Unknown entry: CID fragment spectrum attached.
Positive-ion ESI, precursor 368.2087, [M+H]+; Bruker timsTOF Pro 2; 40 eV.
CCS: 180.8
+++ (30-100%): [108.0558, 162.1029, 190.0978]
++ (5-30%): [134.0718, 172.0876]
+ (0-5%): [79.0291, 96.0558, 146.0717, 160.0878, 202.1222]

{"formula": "C20H25N5O2", "smiles": "Cc1ccc(NC(=O)CN(C)C(=O)C2CCN(c3cnccn3)CC2)cc1"}
